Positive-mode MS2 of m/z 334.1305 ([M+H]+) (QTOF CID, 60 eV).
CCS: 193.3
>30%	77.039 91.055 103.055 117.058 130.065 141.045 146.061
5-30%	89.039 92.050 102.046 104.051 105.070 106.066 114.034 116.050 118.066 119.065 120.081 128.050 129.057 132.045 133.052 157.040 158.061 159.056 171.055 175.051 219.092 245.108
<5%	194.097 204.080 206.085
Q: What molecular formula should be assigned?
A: C18H15N5O2
Q: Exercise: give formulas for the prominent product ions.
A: 157.040 C9H5N2O+, 141.045 C9H5N2+, 118.066 C8H8N+, 117.058 C8H7N+, 104.051 C7H6N+, 91.055 C7H7+, 89.039 C7H5+, 77.039 C6H5+
Q: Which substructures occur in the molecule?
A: amide; lactam; benzene ring
Q: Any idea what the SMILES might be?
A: Cc1cccc(-n2cc(C(=O)Nc3ccc4c(c3)C(=O)NC4)nn2)c1
